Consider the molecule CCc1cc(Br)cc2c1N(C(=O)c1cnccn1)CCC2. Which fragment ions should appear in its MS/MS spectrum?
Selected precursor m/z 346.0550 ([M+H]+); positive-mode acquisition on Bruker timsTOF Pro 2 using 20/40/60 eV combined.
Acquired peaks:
abundant (>30%): m/z 79.029 144.081 188.108 224.008 239.031 240.025 267.137 346.055
less abundant (5-30%): m/z 158.097 160.112
